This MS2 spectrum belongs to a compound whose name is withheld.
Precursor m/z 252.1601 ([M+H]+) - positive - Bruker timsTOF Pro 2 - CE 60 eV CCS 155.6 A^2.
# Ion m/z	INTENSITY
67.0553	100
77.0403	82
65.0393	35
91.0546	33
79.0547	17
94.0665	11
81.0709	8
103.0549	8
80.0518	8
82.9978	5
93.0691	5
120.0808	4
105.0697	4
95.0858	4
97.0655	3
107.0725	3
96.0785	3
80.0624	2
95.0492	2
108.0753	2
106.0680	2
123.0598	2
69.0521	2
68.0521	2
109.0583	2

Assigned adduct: [M+H]+. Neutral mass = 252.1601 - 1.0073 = 251.1528 Da.
Mass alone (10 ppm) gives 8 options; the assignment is C14H21NO3, error +2.7 ppm, RDBE 5.
Breaking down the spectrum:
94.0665 C6H8N+, loss of C8H14O3
91.0546 C7H7+, loss of C7H15NO3
81.0709 C6H9+, loss of C8H13NO3
79.0547 C6H7+, loss of C8H15NO3
77.0403 C6H5+, loss of C8H17NO3
67.0553 C5H7+, loss of C9H15NO3
65.0393 C5H5+, loss of C9H17NO3
Observed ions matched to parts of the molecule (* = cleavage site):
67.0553 *C1CC=CC1
65.0393 *C1CC=CC1
Compound: O=C(NC1CC(O)C12CCOCC2)C1CC=CC1; Formula: C14H21NO3
